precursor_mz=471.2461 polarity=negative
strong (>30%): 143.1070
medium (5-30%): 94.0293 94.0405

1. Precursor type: [M-H]-
2. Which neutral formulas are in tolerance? C21H36N4O8 (+0.1 ppm), C20H42FN2O5PS (-0.5 ppm), C17H35ClF6N6 (+3.8 ppm); 74 CHNOPSFCl formulas within 5 ppm
3. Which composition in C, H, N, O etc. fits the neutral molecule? C21H36N4O8
4. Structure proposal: CCCCCCCC(=O)OCC(O)C(OC)C1OC(C(=O)O)=CC(N=C(N)N)C1NC(C)=O
5. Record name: Laninamivir octanoate
6. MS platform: Orbitrap ID-X
7. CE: NCE 60
